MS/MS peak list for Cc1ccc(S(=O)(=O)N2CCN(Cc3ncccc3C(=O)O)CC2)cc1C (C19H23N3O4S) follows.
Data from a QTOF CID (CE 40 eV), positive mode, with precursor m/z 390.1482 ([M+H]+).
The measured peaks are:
390.149 / 50.7 "C19H24N3O4S+", 267.117 / 86.4 "C13H19N2O2S+", 191.082 / 36.4 "C10H11N2O2+", 179.082 / 50.8 "C9H11N2O2+", 137.048 / 90.6 "C7H7NO2+", 136.041 / 33.6 "C7H6NO2+", 93.058 / 54.8 "C6H7N+", 85.077 / 100.0 "C4H9N2+"
